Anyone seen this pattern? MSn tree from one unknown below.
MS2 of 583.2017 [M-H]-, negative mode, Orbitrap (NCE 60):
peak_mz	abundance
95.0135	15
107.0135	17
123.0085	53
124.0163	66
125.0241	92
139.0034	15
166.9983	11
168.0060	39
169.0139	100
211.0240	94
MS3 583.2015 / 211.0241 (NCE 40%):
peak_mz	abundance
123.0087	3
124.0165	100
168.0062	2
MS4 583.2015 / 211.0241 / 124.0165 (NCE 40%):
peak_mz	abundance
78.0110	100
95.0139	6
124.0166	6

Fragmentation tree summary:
C27H35O14-, minus C18H28O8 gives C9H7O6-, minus C3H3O3 gives C6H4O3-
Formula	C27H36O14
Class	Benzenoids > Benzene and substituted derivatives > Benzoic acids and derivatives
Smiles	CC(C)(O)C=C1C(=O)C(C)(C)C(=O)C(C)(C)C1(O)OC1OC(COC(=O)c2cc(O)c(O)c(O)c2)C(O)C(O)C1O
